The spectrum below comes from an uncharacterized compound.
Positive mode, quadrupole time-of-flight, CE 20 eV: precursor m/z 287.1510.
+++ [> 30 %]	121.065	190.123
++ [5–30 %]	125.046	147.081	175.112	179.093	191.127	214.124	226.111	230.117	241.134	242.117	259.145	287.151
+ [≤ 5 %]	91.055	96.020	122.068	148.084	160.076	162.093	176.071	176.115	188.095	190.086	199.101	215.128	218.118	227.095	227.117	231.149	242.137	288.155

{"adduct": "[M+H]+", "precursor_ion": "C15H19N4O2+", "fragments": "190.123 C12H16NO+, 175.112 C12H15O+, 121.065 C8H9O+", "diagnostic_ions": "91.055 = benzyl/tropylium", "formula": "C15H18N4O2", "rdbe": "9", "smiles": "COc1ccccc1CC1CCCN1C(=O)c1c[nH]nn1"}
